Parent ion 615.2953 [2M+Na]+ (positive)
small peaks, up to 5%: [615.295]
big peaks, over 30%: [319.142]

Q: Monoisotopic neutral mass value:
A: 296.1525
Q: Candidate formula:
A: C18H20N2O2
Q: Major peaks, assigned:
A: 319.142 C18H20N2NaO2+
Q: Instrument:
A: Bruker timsTOF Pro 2
Q: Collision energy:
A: 20 eV
Q: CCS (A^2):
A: 244.3
